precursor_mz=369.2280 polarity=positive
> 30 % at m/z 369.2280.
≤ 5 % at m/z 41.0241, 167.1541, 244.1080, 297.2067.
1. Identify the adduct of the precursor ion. [M+H]+
2. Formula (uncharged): C21H28N4O2
3. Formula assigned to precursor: C21H29N4O2+
4. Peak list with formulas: 244.1080 C13H14N3O2+
5. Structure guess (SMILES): CCOC(=O)c1nc(N2CCN(C3CCCCC3)CC2)c2ccccc2n1
6. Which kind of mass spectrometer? Orbitrap ID-X
7. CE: NCE 20%
